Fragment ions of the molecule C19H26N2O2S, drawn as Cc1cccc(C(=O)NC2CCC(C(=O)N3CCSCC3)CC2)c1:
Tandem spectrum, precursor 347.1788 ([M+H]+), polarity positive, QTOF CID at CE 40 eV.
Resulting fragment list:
119.050, 100 | 91.055, 30 | 104.053, 8 | 81.071, 7
